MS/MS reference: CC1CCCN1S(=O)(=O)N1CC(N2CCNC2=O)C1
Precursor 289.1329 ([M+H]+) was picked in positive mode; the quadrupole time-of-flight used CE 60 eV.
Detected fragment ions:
peak(70.030, 27) "C3H4NO+"
peak(70.066, 32) "C4H8N+"
peak(80.051, 28) "C5H6N+"
peak(82.066, 36) "C5H8N+"
peak(97.077, 72) "C5H9N2+"
peak(99.056, 100) "C4H7N2O+"
peak(112.064, 62) "C5H8N2O+"
peak(125.072, 49) "C6H9N2O+"
